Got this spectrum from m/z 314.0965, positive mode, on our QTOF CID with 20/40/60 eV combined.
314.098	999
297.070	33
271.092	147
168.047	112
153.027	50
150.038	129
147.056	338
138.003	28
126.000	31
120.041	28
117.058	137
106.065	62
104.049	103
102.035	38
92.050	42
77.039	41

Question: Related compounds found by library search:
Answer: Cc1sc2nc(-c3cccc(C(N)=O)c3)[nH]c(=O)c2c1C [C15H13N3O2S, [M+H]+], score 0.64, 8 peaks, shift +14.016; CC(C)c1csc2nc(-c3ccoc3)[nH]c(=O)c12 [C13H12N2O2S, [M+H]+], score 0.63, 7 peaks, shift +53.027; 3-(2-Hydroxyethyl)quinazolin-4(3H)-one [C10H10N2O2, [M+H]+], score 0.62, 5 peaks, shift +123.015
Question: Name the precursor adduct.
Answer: [M+H]+
Question: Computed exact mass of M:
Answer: 313.0885
Question: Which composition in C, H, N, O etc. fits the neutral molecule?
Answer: C16H15N3O2S
Question: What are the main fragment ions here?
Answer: 297.070 C16H13N2O2S+, 271.092 C15H15N2OS+, 104.049 C7H6N+, 102.035 C7H4N+, 92.050 C6H6N+, 77.039 C6H5+
Question: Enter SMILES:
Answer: CC(C)c1csc2nc(-c3cccc(C(N)=O)c3)[nH]c(=O)c12
Question: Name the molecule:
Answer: 3-[4-oxo-5-(propan-2-yl)-3H,4H-thieno[2,3-d]pyrimidin-2-yl]benzamide
